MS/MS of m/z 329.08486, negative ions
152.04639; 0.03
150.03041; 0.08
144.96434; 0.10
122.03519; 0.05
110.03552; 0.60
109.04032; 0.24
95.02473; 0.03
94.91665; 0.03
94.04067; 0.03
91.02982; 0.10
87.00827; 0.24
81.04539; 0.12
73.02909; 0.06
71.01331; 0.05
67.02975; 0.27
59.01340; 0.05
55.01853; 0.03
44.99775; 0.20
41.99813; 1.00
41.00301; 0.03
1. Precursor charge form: [M+HCOO]-
2. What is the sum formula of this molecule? C9H12N6O5
3. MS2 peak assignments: 110.03552 C4H4N3O-; 67.02975 C3H3N2-; 41.99813 CNO-
4. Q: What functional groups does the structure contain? alcohol, pyrimidine
5. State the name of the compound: 4'-Azidocytidine
6. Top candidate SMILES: [N-]=[N+]=NC1(CO)OC(n2ccc(N)nc2=O)C(O)C1O
7. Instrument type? Orbitrap ID-X
8. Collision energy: 60% (normalized)
